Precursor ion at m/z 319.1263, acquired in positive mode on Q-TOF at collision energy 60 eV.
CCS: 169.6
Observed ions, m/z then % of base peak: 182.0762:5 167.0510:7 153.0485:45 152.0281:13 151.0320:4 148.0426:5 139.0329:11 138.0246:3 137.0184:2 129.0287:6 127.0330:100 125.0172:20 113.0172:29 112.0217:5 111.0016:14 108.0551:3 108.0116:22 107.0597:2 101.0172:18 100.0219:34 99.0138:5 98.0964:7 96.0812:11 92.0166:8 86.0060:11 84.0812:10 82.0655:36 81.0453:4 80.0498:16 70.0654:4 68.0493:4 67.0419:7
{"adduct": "[M+H]+", "neutral_mass": "318.1184", "precursor_ion": "C12H23N4O2S2+", "fragments": "153.0485 C7H9N2S+, 127.0330 C5H7N2S+, 125.0172 C5H5N2S+, 113.0172 C4H5N2S+, 108.0116 C2H6NO2S+, 101.0172 C3H5N2S+, 100.0219 C4H6NS+, 82.0655 C5H8N+", "formula": "C12H22N4O2S2", "rdbe": "4", "groups": "tertiary amine, aniline nitrogen, sulfonamide, piperazine, thiazole", "smiles": "N(C)(C)S(=O)(=O)CCCN1CCN(c2nccs2)CC1", "name": "N,N-dimethyl-3-[4-(1,3-thiazol-2-yl)piperazin-1-yl]propane-1-sulfonamide"}
